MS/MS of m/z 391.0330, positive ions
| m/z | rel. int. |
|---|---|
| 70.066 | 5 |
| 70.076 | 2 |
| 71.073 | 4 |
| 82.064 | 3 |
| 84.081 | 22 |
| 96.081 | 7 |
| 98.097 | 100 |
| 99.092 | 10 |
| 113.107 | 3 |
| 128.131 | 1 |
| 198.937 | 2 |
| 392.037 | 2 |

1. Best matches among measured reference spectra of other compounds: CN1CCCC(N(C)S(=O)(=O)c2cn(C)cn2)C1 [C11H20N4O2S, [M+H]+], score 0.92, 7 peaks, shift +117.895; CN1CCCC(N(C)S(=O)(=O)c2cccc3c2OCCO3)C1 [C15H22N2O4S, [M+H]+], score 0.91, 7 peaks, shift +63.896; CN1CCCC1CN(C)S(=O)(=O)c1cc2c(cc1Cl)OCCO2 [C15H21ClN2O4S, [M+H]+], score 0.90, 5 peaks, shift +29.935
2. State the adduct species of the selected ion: [M+H]+
3. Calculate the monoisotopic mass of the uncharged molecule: 390.0249
4. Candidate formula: C14H19BrN2O4S
5. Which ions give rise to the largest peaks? 99.092 C5H11N2+, 98.097 C6H12N+, 96.081 C6H10N+, 84.081 C5H10N+, 82.064 C5H8N+, 71.073 C4H9N+, 70.066 C4H8N+
6. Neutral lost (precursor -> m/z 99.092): C9H9BrO4S
7. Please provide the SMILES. CN1CCCC(N(C)S(=O)(=O)c2ccc(C(=O)O)cc2Br)C1
8. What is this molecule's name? 3-bromo-4-[methyl(1-methylpiperidin-3-yl)sulfamoyl]benzoic acid
9. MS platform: Bruker timsTOF Pro 2
10. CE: 40 eV
11. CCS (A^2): 183.5
